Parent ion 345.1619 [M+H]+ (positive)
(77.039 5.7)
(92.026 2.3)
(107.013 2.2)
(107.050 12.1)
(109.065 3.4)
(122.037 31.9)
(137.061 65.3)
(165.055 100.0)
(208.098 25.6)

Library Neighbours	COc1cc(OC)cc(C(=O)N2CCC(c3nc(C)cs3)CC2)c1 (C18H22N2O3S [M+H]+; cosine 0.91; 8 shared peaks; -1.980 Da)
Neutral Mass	344.1536
Formula	C19H21FN2O3
Fragments	208.098 C11H14NO3+, 165.055 C9H9O3+, 109.065 C7H9O+
Smiles	COc1cc(OC)cc(C(=O)N2CCNCC2c2cccc(F)c2)c1
Name	1-(3,5-dimethoxybenzoyl)-2-(3-fluorophenyl)piperazine
Instrument	Bruker timsTOF Pro 2
Collision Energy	40 eV
Ccs	183.4
